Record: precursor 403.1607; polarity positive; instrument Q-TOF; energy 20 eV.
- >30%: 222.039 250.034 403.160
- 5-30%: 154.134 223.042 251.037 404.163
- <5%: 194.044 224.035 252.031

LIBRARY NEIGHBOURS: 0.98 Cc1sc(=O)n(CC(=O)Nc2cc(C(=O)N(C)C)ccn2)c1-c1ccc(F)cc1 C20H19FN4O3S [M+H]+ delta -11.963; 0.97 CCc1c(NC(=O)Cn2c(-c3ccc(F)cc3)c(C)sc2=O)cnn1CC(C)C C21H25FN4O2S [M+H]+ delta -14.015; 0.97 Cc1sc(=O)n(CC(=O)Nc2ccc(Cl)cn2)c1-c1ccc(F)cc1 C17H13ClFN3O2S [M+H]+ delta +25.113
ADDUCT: [M+H]+
NEUTRAL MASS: 402.1526
CANDIDATE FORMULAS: C20H23FN4O2S (+2.1 ppm), C9H23ClF4N8O3 (+4.1 ppm), C15H24ClFN8S (+4.2 ppm), C15H28ClFN2O7 (-8.7 ppm); 142 CHNOPSFCl formulas within 10 ppm
FORMULA: C20H23FN4O2S
FRAGMENTS: 250.034 C12H9FNO2S+; 222.039 C11H9FNOS+; 194.044 C10H9FNS+; 154.134 C8H16N3+
SMILES: CCC(C)n1nc(NC(=O)Cn2c(-c3ccc(F)cc3)c(C)sc2=O)cc1C
